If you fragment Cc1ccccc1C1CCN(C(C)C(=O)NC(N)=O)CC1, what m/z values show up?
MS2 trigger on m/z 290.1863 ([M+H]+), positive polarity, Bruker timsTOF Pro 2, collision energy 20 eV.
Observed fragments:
>30%: 273.1605 [C16H21N2O2+], 202.1598 [C14H20N+], 247.1813 [C15H23N2O+] | 5-30%: 290.1868 [C16H24N3O2+]
